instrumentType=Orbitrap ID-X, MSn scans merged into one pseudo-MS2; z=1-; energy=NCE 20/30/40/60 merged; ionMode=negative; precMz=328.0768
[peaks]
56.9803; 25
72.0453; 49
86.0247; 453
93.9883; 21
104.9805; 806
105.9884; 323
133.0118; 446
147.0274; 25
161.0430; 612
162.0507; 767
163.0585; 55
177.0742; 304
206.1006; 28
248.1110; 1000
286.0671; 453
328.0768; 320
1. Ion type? [M-H]-
2. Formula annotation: C15H20ClNO3S
3. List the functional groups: carboxylic acid; amide; thiophene; aryl chloride
4. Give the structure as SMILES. CC(=O)N(CC(=O)O)CC1(c2ccc(Cl)s2)CCCCC1
